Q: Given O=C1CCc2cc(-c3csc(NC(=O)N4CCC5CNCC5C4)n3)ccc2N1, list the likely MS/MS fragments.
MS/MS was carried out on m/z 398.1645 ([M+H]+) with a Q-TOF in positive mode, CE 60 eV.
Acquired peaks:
- s, above 30% of base peak: 127.1235 [C7H15N2+], 162.0380, 230.0387 [C11H8N3OS+], 272.0489 [C13H10N3O2S+]
- m, 5-30%: 85.9695, 96.0811 [C6H10N+], 98.0967 [C6H12N+], 110.0967 [C7H12N+], 125.1079 [C7H13N2+], 143.0734, 148.0221, 160.0761, 171.0683, 185.0717, 203.0374 [C9H7N4S+], 204.0477, 216.0230 [C10H6N3OS+], 218.0386 [C10H8N3OS+], 245.0386, 274.0476
Collision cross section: 205.2
